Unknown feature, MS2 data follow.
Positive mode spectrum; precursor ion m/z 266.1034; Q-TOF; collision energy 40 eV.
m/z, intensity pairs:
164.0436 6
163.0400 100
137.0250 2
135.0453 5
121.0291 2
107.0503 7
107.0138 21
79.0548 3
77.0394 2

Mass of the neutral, [M+H]+ basis: 266.1034 - 1.0073 = 265.0961 Da
There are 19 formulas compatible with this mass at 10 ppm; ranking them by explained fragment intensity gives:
C13H15NO5 +4.2 ppm, 96%
C11H12FN5O2 -5.2 ppm, 96%
C12H16N3O2P -7.1 ppm, 96%
Equal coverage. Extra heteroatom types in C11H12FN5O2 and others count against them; C13H15NO5 stands (+4.2 ppm, RDBE 7).
The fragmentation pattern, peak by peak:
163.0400 C9H7O3+, loss of C4H9NO2
135.0453 C8H7O2+, loss of C5H9NO3
107.0503 C7H7O+, loss of C6H9NO4
107.0138 C6H3O2+, loss of C7H13NO3
Fragment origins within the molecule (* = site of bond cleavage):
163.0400 *C(=O)c1cccc2c1OCCO2
135.0453 *c1cccc2c1OCCO2
Verdict: CC(CNC(=O)c1cccc2c1OCCO2)C(=O)O (formula C13H15NO5).
Stereochemical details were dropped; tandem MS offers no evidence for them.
